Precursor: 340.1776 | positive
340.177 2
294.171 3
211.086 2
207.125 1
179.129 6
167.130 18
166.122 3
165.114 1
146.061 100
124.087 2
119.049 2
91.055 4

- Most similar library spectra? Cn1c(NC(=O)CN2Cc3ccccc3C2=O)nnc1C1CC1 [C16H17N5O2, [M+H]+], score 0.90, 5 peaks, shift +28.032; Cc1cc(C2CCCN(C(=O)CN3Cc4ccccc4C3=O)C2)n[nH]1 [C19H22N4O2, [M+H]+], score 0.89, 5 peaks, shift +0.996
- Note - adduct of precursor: [M+H]+
- Formulas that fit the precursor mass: C18H21N5O2 (+2.4 ppm), C13H21F4N5O (+6.2 ppm), C15H31ClNO3P (-7.9 ppm), C11H26FN7S2 (+8.3 ppm), C23H21N3 (-9.5 ppm); 33 CHNOPSFCl formulas within 10 ppm
- Write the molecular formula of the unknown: C18H21N5O2
- Predicted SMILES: CC(C)c1nnc2n1CCN(C(=O)CN1Cc3ccccc3C1=O)C2
- MS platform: Bruker timsTOF Pro 2
- Energy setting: 40 eV
- CCS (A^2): 177.0
